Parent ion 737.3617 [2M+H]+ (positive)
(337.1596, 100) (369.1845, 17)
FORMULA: C18H28N2O4S
FRAGMENTS: 369.1845 C18H29N2O4S+
INSTRUMENT: Bruker timsTOF Pro 2
COLLISION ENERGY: 20 eV
CCS: 264.3
